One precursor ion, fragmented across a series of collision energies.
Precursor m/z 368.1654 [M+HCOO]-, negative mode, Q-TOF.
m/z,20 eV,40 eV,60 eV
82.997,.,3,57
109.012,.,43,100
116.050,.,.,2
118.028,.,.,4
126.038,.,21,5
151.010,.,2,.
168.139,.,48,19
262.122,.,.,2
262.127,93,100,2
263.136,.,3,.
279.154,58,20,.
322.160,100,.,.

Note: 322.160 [C16H24N3O2S-] is the top peak at low CE, replaced by 109.012 [C6H5S-] once the energy is high.
Fragment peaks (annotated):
322.160 C16H24N3O2S-; 279.154 C15H23N2OS-; 262.127 C15H20NOS-; 168.139 C10H18NO-; 126.038 C6H8NS-; 109.012 C6H5S-; 82.997 C4H3S-
Neutral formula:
C16H25N3O2S
Give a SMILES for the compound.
CC1CCC(C)(NC(=O)CC(NC(N)=O)c2cccs2)CC1
